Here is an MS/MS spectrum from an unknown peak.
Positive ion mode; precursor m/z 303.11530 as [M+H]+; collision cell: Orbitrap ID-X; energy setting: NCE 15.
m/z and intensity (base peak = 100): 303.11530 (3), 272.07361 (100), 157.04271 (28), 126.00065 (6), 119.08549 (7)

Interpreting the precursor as [M+H]+ gives M = 303.11530 - 1.0073, i.e. 302.1080 Da.
With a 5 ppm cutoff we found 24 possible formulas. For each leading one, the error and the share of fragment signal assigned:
C8H22N4O4S2 -0.7 ppm, 71%
C16H18N2O2S -2.9 ppm, 100%
C7H20FN6O2PS -3.3 ppm, 96%
C14H12F2N6 -3.7 ppm, 76%
C8H20ClFN6OS -3.8 ppm, 76%
C16H18N2O2S explains the most fragment signal, so it is taken as the formula (-2.9 ppm, 9 rings plus double bonds).
Fragments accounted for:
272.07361 C15H14NO2S+, loss of methylamine (CH5N)
157.04271 C6H9N2OS+, loss of C10H10O
126.00065 C5H4NOS+, loss of C11H15NO
119.08549 C9H11+, loss of C7H8N2O2S
Substructure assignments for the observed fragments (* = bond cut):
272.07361 *C(=O)c1ccsc1NC(=O)Cc1ccc(C)cc1C
157.04271 *Nc1sccc1C(=O)NC
119.08549 *Cc1ccc(C)cc1C
Correct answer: c1(C(=O)NC)ccsc1NC(=O)Cc1ccc(C)cc1C with formula C16H18N2O2S
